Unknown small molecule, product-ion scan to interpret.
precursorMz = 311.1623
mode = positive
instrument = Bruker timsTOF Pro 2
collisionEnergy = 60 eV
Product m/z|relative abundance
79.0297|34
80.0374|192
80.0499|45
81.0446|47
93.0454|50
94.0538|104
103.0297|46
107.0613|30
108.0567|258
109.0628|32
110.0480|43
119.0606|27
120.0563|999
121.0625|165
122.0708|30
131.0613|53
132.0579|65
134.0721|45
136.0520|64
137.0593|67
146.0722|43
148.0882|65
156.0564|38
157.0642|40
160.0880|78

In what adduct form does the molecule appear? [M+H]+. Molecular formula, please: C16H18N6O. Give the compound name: 5-({[(2R,4R)-4-methoxy-1-(pyrimidin-4-yl)pyrrolidin-2-yl]methyl}amino)pyridine-2-carbonitrile. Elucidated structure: COC1CC(CNc2ccc(C#N)nc2)N(c2ccncn2)C1.
